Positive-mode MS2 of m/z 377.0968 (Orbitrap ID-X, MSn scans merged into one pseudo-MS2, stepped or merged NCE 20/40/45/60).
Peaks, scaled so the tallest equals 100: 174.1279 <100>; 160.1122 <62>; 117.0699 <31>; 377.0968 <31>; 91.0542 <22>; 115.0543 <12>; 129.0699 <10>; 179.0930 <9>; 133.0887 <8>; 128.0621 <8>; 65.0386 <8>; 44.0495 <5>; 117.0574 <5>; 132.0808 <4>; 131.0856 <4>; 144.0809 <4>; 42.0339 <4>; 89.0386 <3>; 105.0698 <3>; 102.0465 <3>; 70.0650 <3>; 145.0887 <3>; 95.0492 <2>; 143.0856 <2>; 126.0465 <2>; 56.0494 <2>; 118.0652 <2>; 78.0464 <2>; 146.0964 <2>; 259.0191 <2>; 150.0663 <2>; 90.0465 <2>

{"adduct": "[M+H]+", "formula": "C17H21BrN4O", "smiles": "CN1CC(Nc2cnn(C)c(=O)c2Br)CC(c2ccccc2)C1"}
